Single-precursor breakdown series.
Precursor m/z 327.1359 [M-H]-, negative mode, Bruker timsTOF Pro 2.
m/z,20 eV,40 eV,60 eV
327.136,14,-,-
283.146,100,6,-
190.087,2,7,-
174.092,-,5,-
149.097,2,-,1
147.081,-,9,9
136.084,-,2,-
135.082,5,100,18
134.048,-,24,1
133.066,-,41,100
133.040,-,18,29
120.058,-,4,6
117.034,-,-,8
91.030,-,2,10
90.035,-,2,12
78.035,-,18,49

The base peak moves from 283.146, C17H19N2O2-, at the lowest energy to 133.066, C9H9O-, at the highest.
fragments	283.146 C17H19N2O2-, 135.082 C9H11O-, 134.048 C7H6N2O-, 133.066 C9H9O-, 133.040 C7H5N2O-, 90.035 C6H4N-, 78.035 C5H4N-
formula	C18H20N2O4
name	6-{[2-(3-methoxyphenyl)-2-methylpropyl]carbamoyl}pyridine-2-carboxylic acid
smiles	COc1cccc(C(C)(C)CNC(=O)c2cccc(C(=O)O)n2)c1
